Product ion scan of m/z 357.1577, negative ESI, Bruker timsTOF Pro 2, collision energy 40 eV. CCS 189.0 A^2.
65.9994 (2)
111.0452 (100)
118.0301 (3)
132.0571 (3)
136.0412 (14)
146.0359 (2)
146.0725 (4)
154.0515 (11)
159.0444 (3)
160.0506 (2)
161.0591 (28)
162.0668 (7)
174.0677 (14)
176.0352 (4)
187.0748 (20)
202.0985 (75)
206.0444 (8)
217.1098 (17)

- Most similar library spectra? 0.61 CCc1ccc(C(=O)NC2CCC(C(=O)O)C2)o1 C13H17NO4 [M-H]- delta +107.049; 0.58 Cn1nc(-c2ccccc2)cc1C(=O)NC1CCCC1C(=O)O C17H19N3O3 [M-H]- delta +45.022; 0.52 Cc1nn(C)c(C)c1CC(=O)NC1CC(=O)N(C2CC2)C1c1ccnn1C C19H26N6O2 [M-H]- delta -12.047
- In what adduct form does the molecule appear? [M-H]-
- Elemental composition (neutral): C18H22N4O4
- Identify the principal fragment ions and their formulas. 217.1098 C11H13N4O-; 206.0444 C10H8NO4-; 202.0985 C11H12N3O-; 174.0677 C9H8N3O-; 162.0668 C8H8N3O-; 154.0515 C7H8NO3-; 136.0412 C7H6NO2-; 111.0452 C6H7O2-
- Best-matching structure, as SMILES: COCc1ccc(C(=O)NC2CC(=O)N(C3CC3)C2c2ccnn2C)o1
